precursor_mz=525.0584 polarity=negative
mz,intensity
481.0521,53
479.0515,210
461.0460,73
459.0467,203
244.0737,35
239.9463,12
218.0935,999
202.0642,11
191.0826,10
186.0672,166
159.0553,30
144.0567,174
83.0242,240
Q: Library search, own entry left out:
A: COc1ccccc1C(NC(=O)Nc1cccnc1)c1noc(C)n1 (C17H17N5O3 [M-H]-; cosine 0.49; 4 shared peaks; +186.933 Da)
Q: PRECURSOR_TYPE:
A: [M+HCOO]-
Q: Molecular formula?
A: C20H19BrF2N4O3
Q: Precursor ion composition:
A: C21H20BrF2N4O5-
Q: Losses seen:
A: CH2O2 (formic acid from the adduct) to 479.0515
Q: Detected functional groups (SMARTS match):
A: methoxy; urea; benzene ring; aryl bromide
Q: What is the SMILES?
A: COc1ccccc1C(NC(=O)NC(c1ccc(Br)cc1)C(F)F)c1noc(C)n1
Q: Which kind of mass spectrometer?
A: Bruker timsTOF Pro 2
Q: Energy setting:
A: 20 eV
Q: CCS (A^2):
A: 213.5
